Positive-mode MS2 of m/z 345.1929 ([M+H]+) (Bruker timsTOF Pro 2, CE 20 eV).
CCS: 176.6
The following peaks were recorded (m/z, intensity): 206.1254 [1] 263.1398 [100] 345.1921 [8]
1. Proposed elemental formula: C18H24N4O3
2. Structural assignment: CC(=O)NCc1ccc(C(=O)N2CCCCC2Cn2cc(C)cn2)o1
